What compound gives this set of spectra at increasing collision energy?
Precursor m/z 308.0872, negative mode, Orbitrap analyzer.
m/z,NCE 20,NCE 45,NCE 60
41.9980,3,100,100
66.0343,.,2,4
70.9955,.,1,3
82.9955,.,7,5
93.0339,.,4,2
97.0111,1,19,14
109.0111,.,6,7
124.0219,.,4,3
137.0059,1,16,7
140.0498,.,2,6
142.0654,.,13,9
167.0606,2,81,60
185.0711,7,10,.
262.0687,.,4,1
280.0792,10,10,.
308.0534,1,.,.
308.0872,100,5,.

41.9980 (CNO-) becomes the base peak at high energy, while 308.0872 (C17H14N3OS-) holds that role at low energy.
{"adduct": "[M-H]-", "fragments": "167.0606 C11H7N2-, 142.0654 C10H8N-, 97.0111 C5H5S-, 41.9980 CNO-", "formula": "C17H15N3OS", "name": "N'-[(3-methyl-2-thienyl)methylene]-4-(1H-pyrrol-1-yl)benzohydrazide", "smiles": "Cc1ccsc1C=NNC(=O)c1ccc(-n2cccc2)cc1"}
